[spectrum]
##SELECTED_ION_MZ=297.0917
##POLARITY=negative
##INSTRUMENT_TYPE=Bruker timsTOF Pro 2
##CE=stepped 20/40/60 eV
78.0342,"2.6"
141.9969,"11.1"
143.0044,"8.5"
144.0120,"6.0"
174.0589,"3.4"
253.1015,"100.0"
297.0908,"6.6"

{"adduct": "[M-H]-", "formula": "C13H18N2O4S", "fragments": "253.1015 C12H17N2O2S-; 174.0589 C7H12NO2S-; 144.0120 C5H6NO2S-; 143.0044 C5H5NO2S-; 141.9969 C5H4NO2S-", "neutral_losses": "CO2 (carbon dioxide) to 253.1015", "groups": "carboxylic acid; sulfonamide; pyrrolidine", "smiles": "Cn1cc(S(=O)(=O)N2CC3CCCC3C2)cc1C(=O)O", "name": "1-methyl-4-{octahydrocyclopenta[c]pyrrole-2-sulfonyl}-1H-pyrrole-2-carboxylic acid"}
